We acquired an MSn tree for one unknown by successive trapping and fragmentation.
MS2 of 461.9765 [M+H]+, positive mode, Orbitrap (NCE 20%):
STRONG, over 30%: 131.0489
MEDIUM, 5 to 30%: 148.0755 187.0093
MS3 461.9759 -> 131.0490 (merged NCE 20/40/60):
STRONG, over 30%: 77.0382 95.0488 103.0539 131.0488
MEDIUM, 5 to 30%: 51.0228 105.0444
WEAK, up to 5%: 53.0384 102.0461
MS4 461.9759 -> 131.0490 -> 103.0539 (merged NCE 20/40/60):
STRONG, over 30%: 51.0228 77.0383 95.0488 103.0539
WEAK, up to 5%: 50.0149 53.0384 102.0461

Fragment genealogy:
C18H16Cl4N3OS+ -(C9H9Cl4N3S)-> C9H7O+ -(CO)-> C8H7+
Question: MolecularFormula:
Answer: C18H15Cl4N3OS
Question: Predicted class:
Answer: Cinnamic acids and derivatives / Cinnamic acid amides
Question: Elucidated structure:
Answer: O=C(C=Cc1ccccc1)NC(NC(=S)Nc1ccc(Cl)cc1)C(Cl)(Cl)Cl
